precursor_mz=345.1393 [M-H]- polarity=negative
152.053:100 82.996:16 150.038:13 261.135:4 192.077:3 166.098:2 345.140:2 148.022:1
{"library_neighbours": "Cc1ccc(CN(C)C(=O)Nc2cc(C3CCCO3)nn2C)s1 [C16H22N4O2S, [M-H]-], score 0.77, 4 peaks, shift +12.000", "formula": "C17H22N4O2S", "precursor_ion": "C17H21N4O2S-", "fragments": "152.053 C8H10NS-, 150.038 C8H8NS-, 82.996 C4H3S-", "smiles": "Cn1nc(C2CCCO2)cc1NC(=O)N1CCCC1c1cccs1", "instrument": "Bruker timsTOF Pro 2", "collision_energy": "40 eV", "ccs": "191.6"}
